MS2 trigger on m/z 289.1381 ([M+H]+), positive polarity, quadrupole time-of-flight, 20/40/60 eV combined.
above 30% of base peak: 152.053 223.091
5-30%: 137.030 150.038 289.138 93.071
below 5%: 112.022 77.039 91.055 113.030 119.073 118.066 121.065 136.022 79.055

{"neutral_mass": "288.1296", "precursor_ion": "C16H21N2OS+", "fragments": "223.091 C11H15N2OS+; 152.053 C8H10NS+; 137.030 C7H7NS+", "formula": "C16H20N2OS", "rdbe": "8", "groups": "amide; thiazole", "smiles": "Cc1csc(C(NC(=O)C2CC3C=CC2C3)C2CC2)n1"}
